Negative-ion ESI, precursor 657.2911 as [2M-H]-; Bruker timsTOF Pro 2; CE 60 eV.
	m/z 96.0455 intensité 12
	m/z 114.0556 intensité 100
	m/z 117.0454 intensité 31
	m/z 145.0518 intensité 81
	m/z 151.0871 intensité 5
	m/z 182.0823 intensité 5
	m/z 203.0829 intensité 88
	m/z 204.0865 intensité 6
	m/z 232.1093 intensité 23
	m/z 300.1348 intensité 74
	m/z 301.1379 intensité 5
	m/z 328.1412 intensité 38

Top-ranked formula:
C16H19N5O3
Which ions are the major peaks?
328.1412 C16H18N5O3-; 182.0823 C9H12NO3-; 145.0518 C7H5N4-; 114.0556 C5H8NO2-; 96.0455 C5H6NO-
Inferred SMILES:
O=C(O)C1CCN(C(=O)CCCn2nnc(-c3ccccc3)n2)C1
Common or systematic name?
1-[4-(5-phenyl-2H-1,2,3,4-tetrazol-2-yl)butanoyl]pyrrolidine-3-carboxylic acid
